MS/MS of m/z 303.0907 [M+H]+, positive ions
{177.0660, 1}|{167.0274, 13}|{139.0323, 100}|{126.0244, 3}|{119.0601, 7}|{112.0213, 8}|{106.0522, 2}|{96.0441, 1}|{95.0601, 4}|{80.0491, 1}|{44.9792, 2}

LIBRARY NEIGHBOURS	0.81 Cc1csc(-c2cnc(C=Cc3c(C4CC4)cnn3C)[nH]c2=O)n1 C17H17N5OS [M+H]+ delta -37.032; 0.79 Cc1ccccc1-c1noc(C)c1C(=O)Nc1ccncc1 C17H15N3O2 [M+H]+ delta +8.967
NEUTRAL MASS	302.0837
FORMULA	C14H14N4O2S
PRECURSOR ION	C14H15N4O2S+
GROUPS	amide, imide, urea, thioether, benzene ring
NAME	N-{[(6-methyl-3-pyridazinyl)sulfanyl]acetyl}-N'-phenylurea
SMILES	Cc1ccc(SCC(=O)NC(=O)Nc2ccccc2)nn1
INSTRUMENT	Orbitrap ID-X
COLLISION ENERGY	60% (normalized)
